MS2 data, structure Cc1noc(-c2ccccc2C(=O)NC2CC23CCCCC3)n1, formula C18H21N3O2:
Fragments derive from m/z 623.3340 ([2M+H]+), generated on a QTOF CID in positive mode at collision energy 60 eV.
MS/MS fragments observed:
187.0501/100 130.0291/13.
CCS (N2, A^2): 242.3
